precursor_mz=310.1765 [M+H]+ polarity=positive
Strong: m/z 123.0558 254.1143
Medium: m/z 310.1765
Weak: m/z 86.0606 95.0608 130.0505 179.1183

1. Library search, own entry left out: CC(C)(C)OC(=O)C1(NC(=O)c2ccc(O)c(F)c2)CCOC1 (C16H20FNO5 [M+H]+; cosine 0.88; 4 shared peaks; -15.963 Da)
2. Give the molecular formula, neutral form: C15H23N3O4
3. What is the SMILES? N1(C(=O)c2cnn(C(C)(C)C)c2CC)CCOC(C(=O)O)C1
4. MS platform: Bruker timsTOF Pro 2
5. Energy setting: 20/40/60 eV combined
6. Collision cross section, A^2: 172.1
